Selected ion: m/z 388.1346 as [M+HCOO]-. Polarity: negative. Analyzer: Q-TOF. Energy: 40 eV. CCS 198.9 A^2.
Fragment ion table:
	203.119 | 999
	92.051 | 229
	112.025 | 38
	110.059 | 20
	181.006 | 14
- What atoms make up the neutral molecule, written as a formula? C18H21N3O2S
- 2D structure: Cc1nc(CC(=O)N2CCC(C(=O)Nc3ccccc3)CC2)cs1
